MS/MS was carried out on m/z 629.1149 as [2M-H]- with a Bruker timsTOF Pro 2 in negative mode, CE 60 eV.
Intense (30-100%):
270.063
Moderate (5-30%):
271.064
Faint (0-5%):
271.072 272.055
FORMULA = C13H17NO4S2
FRAGMENTS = 270.063 C12H16NO2S2-
NAME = 3-methyl-5-{octahydrocyclopenta[c]pyrrole-2-sulfonyl}thiophene-2-carboxylic acid
SMILES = Cc1cc(S(=O)(=O)N2CC3CCCC3C2)sc1C(=O)O
